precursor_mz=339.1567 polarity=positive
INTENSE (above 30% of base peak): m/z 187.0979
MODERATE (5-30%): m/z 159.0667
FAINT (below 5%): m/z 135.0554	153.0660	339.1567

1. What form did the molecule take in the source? [M+H]+
2. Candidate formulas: C11H23ClF4N4O (-0.7 ppm), C17H18N6O2 (+0.9 ppm), C12H21F3N6S (-1.9 ppm), C14H19FN6O3 (-2.5 ppm), C16H22F4O3 (-3.2 ppm); 28 CHNOPSFCl formulas within 5 ppm
3. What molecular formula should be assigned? C17H18N6O2
4. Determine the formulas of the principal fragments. 187.0979 C10H11N4+, 159.0667 C8H7N4+, 153.0660 C7H9N2O2+
5. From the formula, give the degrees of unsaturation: 12
6. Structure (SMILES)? CNC(=O)c1cc(OC2CCN(c3ncnc4[nH]ccc34)C2)ccn1
7. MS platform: Orbitrap ID-X
8. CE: 30% (normalized)
